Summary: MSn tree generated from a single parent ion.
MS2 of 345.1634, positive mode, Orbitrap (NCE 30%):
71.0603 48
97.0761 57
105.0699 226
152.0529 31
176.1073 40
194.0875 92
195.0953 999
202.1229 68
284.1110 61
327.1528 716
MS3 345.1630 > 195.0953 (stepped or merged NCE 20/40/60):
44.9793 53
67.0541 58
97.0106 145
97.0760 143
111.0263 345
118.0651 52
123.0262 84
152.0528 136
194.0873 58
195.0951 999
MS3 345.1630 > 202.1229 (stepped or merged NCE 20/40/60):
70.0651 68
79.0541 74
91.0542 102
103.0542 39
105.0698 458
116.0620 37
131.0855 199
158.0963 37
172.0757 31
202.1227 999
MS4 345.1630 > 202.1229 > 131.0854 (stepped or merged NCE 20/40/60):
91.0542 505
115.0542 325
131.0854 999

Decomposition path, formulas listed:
C19H25N2O2S+ -(C9H10O2)-> C10H15N2S+
C19H25N2O2S+ -(C6H9NOS)-> C13H16NO+
Adduct: [M+H]+
Formula: C19H24N2O2S
Smiles: Cc1cccc(CC(=O)N2CCN(CC(O)c3cccs3)CC2)c1
